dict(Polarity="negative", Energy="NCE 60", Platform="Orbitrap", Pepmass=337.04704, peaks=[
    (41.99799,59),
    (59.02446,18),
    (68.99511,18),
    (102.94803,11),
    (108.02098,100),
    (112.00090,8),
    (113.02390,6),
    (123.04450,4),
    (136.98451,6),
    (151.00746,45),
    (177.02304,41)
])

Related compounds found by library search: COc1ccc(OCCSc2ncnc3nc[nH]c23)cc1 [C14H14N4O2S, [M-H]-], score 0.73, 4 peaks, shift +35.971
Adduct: [M-H]-
Monoisotopic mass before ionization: 338.0548
Empirical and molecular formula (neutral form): C12H13F3N2O4S
Number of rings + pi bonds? 6
Identify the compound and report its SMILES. CCOC(=O)C1C(c2cccs2)NC(=O)NC1(O)C(F)(F)F
Library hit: ethyl 4-hydroxy-2-oxo-6-(thiophen-2-yl)-4-(trifluoromethyl)hexahydropyrimidine-5-carboxylate
